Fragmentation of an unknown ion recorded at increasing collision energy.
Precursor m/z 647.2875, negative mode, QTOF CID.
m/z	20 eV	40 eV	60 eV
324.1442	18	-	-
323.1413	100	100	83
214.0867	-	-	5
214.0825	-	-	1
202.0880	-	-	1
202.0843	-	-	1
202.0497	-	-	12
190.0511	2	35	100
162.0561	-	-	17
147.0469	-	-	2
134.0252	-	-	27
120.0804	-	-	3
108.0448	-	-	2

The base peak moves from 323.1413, C19H19N2O3-, at the lowest energy to 190.0511, C10H8NO3-, at the highest.
Adduct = [2M-H]-
Formula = C19H20N2O3
Smiles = CCc1ccc(N2CC(C(=O)Nc3ccc(O)cc3)CC2=O)cc1
